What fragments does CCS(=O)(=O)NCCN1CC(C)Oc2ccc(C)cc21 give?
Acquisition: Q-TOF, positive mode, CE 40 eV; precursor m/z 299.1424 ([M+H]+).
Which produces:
134.061 [27] <C8H8NO+>
146.097 [11] <C10H12N+>
148.077 [12] <C9H10NO+>
161.084 [3] <C10H11NO+>
163.100 [20] <C10H13NO+>
175.100 [5] <C11H13NO+>
176.107 [100] <C11H14NO+>
190.123 [4] <C12H16NO+>
